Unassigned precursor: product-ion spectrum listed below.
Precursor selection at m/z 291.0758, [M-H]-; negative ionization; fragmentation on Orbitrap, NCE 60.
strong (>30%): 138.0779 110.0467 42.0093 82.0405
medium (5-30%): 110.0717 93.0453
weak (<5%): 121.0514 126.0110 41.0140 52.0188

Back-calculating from [M-H]-, 291.0758 + 1.0073 yields a neutral mass of 292.0831 Da.
Of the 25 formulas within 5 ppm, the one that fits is C12H13ClN6O (-2.9 ppm, RDBE 9).
Fragment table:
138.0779 C5H8N5-, loss of C7H4ClNO
110.0467 C3H4N5-, loss of C9H8ClNO
93.0453 C5H5N2-, loss of C7H7ClN4O
Possible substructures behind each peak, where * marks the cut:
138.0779 *NC1(c2nn[nH]n2)CCC1
The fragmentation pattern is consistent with O=C(Nc1cccc(Cl)c1)NC1(c2nn[nH]n2)CCC1, formula C12H13ClN6O.
